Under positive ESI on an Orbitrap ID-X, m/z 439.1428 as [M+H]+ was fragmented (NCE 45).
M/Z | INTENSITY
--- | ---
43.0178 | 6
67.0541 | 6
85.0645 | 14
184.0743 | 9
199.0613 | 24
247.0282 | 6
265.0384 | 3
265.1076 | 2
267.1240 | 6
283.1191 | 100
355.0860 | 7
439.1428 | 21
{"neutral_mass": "438.1362", "formula": "C22H22N4O4S", "fragments": "355.0860 C17H15N4O3S+; 267.1240 C15H15N4O+; 247.0282 C10H7N4O2S+; 85.0645 C5H9O+; 43.0178 C2H3O+", "rdbe": "14", "smiles": "COc1ccc(S(=O)(=O)c2c(N)n(CC3CCCO3)c3nc4ccccc4nc23)cc1"}
